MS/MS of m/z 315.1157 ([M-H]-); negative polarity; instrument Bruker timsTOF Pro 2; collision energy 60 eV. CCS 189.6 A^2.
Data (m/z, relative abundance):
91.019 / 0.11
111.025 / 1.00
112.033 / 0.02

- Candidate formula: C17H17FN2O3
- Top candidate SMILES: O=C(O)c1ccc(N2CCC(Oc3cccc(F)c3)CC2)nc1
